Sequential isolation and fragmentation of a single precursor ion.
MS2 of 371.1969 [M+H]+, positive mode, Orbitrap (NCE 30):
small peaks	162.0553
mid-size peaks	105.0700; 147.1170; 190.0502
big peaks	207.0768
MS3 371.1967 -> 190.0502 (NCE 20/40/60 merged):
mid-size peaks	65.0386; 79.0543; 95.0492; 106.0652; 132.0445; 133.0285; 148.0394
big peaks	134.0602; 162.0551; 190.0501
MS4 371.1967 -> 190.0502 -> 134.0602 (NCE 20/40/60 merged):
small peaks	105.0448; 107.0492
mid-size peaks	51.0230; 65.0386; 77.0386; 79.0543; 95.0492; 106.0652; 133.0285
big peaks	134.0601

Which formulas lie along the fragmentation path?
C21H27N2O4+ -(C11H19NO)-> C10H8NO3+ -(C2O2)-> C8H8NO+
{"formula": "C21H26N2O4", "class": "Benzoxazines / Benzoxazinones", "smiles": "Cc1ccccc1CC(C)(C)NCC(O)c1ccc(O)c2c1OCC(=O)N2"}
